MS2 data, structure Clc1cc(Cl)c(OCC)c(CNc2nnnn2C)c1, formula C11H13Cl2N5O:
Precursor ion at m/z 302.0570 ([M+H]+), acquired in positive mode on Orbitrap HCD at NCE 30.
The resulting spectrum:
203.002 999
174.971 384
175.008 59
302.057 37
